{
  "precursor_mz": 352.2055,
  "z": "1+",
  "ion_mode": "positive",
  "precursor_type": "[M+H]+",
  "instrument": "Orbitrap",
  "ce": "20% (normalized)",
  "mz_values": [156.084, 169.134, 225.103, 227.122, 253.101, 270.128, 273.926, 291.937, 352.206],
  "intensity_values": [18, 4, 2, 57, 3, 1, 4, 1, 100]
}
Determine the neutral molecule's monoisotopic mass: 351.1980. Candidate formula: C18H29N3O2S. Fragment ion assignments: 227.122 C11H19N2OS+; 169.134 C9H17N2O+; 156.084 C8H14NS+. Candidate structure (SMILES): C1CCCCC1NC(=O)N1CCOC(c2nc(C(C)(C)C)cs2)C1.
